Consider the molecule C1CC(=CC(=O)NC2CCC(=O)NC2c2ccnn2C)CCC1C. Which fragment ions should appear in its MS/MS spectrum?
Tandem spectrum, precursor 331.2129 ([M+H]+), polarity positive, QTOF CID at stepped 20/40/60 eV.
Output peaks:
mass/charge,intensity
93.071,11
109.102,12
129.103,11
137.097,100
178.099,16
195.125,28
331.214,24
